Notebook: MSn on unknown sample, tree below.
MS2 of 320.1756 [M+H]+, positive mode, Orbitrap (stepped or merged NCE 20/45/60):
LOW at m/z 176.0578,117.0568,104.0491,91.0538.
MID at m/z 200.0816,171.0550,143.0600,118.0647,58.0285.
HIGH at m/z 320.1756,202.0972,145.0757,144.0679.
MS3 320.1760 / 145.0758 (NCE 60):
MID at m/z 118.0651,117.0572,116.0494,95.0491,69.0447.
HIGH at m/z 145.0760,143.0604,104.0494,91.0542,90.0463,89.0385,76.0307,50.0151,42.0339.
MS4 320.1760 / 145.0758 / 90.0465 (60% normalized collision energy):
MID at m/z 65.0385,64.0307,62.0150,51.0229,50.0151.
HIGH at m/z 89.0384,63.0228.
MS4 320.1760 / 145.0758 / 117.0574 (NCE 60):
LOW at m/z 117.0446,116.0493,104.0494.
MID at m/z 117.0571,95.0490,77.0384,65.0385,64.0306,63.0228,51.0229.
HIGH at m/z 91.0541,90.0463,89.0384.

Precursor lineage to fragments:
C20H22N3O+, minus C11H13NO gives C9H9N2+, minus C2H3N2 gives C7H6+
C20H22N3O+, minus C11H13NO gives C9H9N2+, minus CH2N gives C8H7N+
From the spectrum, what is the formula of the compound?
C20H21N3O
Putative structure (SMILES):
Cc1ccc(C(C)N(C)C(=O)c2ccc(-n3ccnc3)cc2)cc1
